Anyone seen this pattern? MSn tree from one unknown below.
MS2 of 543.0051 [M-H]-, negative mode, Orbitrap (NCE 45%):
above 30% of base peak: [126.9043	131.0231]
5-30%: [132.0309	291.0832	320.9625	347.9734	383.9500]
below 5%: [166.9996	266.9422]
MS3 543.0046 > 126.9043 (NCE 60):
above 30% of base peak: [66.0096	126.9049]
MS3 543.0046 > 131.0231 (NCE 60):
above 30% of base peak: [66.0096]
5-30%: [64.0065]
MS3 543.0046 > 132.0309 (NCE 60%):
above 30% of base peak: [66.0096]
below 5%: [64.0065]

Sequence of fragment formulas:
C18H17ClIN6O4- -(C18H17ClN6O4)-> I-
C18H17ClIN6O4- -(C14H12ClIN5)-> C4H5NO4-
C18H17ClIN6O4- -(C13H15ClINO4)-> C5H2N5-
1. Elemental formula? C18H18ClIN6O4
2. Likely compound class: Purine nucleosides
3. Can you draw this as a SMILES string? CNC(=O)C1OC(n2cnc3c(NCc4cccc(I)c4)nc(Cl)nc32)C(O)C1O
4. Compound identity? 2-Cl-IB-Meca
